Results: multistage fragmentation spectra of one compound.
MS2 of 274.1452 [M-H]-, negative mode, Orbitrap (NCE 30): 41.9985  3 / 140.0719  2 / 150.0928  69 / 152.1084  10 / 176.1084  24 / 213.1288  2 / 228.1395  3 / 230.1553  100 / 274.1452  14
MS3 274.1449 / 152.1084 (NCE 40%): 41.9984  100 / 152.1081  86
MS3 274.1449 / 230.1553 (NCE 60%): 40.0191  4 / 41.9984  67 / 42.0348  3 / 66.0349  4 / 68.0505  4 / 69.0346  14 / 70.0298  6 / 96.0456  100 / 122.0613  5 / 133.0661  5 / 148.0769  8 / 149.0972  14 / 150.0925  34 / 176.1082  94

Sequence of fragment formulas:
C16H20NO3-, minus C7H6O2 gives C9H14NO-
C16H20NO3-, minus CO2 gives C15H20NO-
- what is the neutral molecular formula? C16H21NO3
- SMILES: O=C(O)C1CC=CC(NC(=O)C2CC3C=CC2CC3)C1
